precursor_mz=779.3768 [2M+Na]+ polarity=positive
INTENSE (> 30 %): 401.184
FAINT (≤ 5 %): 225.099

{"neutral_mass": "378.1943", "formula": "C23H26N2O3", "precursor_ion": "C46H52N4NaO6+", "rdbe": "12", "smiles": "Cc1cccc(OC(C)C(=O)N2CCCC(c3nc4ccccc4o3)C2)c1C", "name": "1-[3-(1,3-benzoxazol-2-yl)piperidin-1-yl]-2-(2,3-dimethylphenoxy)propan-1-one", "instrument": "Bruker timsTOF Pro 2", "collision_energy": "40 eV", "ccs": "263.2"}
